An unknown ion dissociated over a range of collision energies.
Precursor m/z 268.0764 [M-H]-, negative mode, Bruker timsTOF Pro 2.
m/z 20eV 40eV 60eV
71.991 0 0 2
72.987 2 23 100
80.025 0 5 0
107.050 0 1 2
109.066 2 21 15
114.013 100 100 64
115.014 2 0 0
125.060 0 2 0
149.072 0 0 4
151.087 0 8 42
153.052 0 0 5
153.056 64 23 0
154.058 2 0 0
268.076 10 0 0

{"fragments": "153.056 C8H9O3-; 114.013 C3H4N3S-; 109.066 C7H9O-", "formula": "C11H15N3O3S", "smiles": "Cc1nnc(NC(=O)C2CCCCC2C(=O)O)s1"}
